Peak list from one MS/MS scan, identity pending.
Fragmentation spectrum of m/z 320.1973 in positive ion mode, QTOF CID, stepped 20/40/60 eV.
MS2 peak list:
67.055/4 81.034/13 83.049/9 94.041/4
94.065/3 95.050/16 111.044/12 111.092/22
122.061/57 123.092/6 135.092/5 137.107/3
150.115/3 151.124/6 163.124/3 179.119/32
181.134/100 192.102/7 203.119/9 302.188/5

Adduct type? [M+H]+. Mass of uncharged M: 319.1896. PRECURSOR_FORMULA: C17H26N3O3+. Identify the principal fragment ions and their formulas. 181.134 C10H17N2O+, 179.119 C10H15N2O+, 122.061 C7H8NO+, 111.092 C6H11N2+, 95.050 C6H7O+. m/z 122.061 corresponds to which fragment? C7H8NO+. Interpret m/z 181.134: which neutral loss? C7H9NO2. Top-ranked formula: C17H25N3O3. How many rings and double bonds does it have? 7. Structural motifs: alcohol; secondary amine; furan; pyrazole. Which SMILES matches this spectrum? Cc1nn(C)c(C)c1C1OCCC1CNCc1ccc(CO)o1. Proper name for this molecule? {5-[({[2-(1,3,5-trimethyl-1H-pyrazol-4-yl)oxolan-3-yl]methyl}amino)methyl]furan-2-yl}methanol.
